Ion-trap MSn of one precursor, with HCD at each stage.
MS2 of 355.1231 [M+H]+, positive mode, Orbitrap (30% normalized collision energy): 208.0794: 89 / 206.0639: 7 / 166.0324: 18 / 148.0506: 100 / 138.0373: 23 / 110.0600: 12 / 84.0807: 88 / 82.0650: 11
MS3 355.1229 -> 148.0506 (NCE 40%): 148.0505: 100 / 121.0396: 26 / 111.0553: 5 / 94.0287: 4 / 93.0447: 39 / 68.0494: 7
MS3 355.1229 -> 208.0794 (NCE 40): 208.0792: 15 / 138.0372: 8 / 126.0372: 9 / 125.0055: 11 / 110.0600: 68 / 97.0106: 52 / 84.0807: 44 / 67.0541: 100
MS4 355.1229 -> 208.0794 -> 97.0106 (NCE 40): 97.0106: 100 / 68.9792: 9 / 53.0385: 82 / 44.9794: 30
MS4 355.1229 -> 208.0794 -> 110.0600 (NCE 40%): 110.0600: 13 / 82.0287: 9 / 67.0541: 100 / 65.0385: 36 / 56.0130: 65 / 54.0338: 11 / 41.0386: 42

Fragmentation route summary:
C18H19N4O2S+ -(C11H13NOS)-> C7H6N3O+
C18H19N4O2S+ -(C7H5N3O)-> C11H14NOS+ -(C6H9NO)-> C5H5S+
C18H19N4O2S+ -(C7H5N3O)-> C11H14NOS+ -(C5H6S)-> C6H8NO+
Formula: C18H18N4O2S
Smiles: O=C(Cc1cccs1)N1CCC(n2cnc3ncccc3c2=O)CC1
